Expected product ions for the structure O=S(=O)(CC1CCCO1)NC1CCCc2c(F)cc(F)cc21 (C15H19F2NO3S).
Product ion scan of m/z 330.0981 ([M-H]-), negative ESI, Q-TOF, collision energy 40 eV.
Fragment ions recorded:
ions <- data.frame(mz = c(79.982, 180.063, 127.036, 63.963, 113.021, 149.029, 78.973, 160.055, 162.072, 194.040, 151.044),
  intensity = c(100, 53, 48, 44, 22, 17, 11, 10, 8, 5, 3))
CCS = 173.7
